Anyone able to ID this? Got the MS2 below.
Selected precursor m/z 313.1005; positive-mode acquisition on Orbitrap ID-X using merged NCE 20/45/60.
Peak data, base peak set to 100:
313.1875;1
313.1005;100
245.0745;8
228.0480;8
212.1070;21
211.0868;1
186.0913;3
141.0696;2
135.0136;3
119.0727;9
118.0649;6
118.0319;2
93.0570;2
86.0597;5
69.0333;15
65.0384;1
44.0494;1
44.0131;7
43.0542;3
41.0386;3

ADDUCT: [M+H]+
FORMULA: C17H16N2O2S
SMILES: CC1CC(=O)NC(=S)N1c1ccc(Oc2ccccc2)cc1
NAME: 6-methyl-1-(4-phenoxyphenyl)-2-thioxotetrahydro-4(1H)-pyrimidinone
